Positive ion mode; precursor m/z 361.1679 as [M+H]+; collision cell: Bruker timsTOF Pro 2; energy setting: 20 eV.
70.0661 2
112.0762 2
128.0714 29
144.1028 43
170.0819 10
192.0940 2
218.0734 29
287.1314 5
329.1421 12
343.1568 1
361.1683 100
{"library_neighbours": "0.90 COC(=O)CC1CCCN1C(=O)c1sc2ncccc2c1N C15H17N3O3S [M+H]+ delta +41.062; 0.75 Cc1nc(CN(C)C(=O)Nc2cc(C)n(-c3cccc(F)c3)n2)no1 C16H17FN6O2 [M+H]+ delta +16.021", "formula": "C18H21FN4O3", "diagnostic_ions": "70.0661 = pyrrolinium (proline/pyrrolidine immonium)", "smiles": "COC(=O)CC1CCCN1C(=O)Nc1cc(-c2ccc(F)cc2)n(C)n1"}
